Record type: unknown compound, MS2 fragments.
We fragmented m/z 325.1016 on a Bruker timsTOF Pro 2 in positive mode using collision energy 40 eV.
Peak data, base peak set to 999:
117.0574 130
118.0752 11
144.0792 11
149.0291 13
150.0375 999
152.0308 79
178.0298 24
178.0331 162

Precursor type [M+H]+; M(neutral) = 325.1016 - 1.0073 = 324.0943 Da.
Mass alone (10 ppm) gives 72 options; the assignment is C15H17FN2O3S, error -0.2 ppm, RDBE 8.
Which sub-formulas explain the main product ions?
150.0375 C8H8NS+, loss of C7H10FNO3
117.0574 C8H7N+, loss of C7H11FNO3S
The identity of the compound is C1C(F)CN(C(=O)CN2C(=O)CSc3ccccc32)C1CO, formula C15H17FN2O3S.
